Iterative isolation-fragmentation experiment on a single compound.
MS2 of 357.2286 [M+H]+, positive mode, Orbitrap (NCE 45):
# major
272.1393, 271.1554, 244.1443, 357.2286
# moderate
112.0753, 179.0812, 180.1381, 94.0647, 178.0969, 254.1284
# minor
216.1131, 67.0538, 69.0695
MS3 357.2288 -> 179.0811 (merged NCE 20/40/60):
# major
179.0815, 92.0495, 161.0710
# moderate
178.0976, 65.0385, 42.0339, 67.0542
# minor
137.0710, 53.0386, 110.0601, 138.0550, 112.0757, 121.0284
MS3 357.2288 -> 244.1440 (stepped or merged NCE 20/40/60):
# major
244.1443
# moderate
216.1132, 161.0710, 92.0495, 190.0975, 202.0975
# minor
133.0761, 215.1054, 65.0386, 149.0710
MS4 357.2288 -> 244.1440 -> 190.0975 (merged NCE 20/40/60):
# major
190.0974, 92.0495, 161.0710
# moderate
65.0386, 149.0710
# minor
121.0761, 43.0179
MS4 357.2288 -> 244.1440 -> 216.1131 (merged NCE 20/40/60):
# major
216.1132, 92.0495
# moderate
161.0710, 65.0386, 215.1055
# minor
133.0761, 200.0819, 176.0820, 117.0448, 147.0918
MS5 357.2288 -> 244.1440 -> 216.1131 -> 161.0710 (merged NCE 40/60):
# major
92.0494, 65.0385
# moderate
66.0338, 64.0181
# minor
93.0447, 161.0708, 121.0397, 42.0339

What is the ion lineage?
C20H29N4O2+ -(C6H11NO)-> C14H18N3O+ -(C4H6)-> C10H12N3O+
C20H29N4O2+ -(C6H11NO)-> C14H18N3O+ -(C2H4)-> C12H14N3O+ -(C3H5N)-> C9H9N2O+
Molecular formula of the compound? C20H28N4O2. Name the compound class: Furo2,3-dpyrimidines. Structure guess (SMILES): Cc1nc(N2CCCC(C(=O)NC3CCCC3)C2)c2c(C)c(C)oc2n1. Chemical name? N-CYCLOPENTYL-1-{2,5,6-TRIMETHYLFURO[2,3-D]PYRIMIDIN-4-YL}PIPERIDINE-3-CARBOXAMIDE.
